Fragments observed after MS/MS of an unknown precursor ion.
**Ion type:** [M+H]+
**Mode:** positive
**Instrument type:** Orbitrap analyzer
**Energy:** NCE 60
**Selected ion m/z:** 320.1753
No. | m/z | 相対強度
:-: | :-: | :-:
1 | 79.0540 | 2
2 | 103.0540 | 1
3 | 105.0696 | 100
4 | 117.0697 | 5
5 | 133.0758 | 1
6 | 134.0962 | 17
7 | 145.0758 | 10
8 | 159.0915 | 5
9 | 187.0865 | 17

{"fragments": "187.0865 C11H11N2O+, 159.0915 C10H11N2+, 145.0758 C9H9N2+, 134.0962 C9H12N+, 117.0697 C9H9+, 105.0696 C8H9+", "formula": "C20H21N3O", "rdbe": "12", "groups": "lactam, benzene ring, imidazole", "smiles": "O=C1CC(c2nc3ccccc3n2C)CN1CCc1ccccc1"}
